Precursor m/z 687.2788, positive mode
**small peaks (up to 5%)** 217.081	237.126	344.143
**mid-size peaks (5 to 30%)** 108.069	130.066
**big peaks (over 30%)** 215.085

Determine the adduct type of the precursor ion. [2M+H]+. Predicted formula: C18H21N3O2S. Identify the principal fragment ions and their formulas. 215.085 C9H15N2O2S+, 130.066 C9H8N+, 108.069 C6H8N2+. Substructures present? aniline nitrogen, nitrile, sulfonamide, benzene ring. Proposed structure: CCCS(=O)(=O)Nc1cccc(NC(C)c2cccc(C#N)c2)c1. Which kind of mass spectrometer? Bruker timsTOF Pro 2. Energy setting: 40 eV. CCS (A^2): 251.5.
